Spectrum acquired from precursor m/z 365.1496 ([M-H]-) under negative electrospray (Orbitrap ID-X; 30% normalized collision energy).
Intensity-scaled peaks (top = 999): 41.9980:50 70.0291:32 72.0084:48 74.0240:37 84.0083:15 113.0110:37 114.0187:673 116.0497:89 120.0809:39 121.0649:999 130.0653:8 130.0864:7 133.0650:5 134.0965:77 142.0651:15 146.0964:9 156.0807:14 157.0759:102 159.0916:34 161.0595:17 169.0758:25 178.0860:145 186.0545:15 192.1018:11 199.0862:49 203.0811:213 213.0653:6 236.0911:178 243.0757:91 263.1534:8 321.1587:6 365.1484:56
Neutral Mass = 366.1580
Formula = C21H22N2O4
Fragments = 203.0811 C11H11N2O2-, 121.0649 C8H9O-, 114.0187 C4H4NO3-
Diagnostic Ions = 41.9980 = cyanate
Name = 2-[2-(2,5-dimethylphenoxy)acetamido]-3-(1H-indol-3-yl)propanoicacid
Smiles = Cc1ccc(C)c(OCC(=O)NC(Cc2c[nH]c3ccccc23)C(=O)O)c1
